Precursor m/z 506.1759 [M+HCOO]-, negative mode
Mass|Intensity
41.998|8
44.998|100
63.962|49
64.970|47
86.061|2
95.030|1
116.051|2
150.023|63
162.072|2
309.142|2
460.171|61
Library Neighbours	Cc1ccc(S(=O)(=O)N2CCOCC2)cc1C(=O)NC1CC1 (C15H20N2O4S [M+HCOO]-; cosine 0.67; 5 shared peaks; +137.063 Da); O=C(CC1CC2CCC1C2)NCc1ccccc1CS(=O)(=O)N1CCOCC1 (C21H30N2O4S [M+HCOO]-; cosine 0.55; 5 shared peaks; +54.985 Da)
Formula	C23H28FN3O4S
Neutral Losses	CH2O2 (formic acid from the adduct) to 460.171
Groups	sulfonamide; urea; benzene ring; morpholine; pyrrolidine; aryl fluoride
Smiles	c1cc(C2CCCN2C(=O)NCc2ccccc2CS(=O)(=O)N2CCOCC2)ccc1F
Instrument	Orbitrap ID-X, MSn scans merged into one pseudo-MS2
Collision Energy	stepped or merged NCE 15/20/40/60
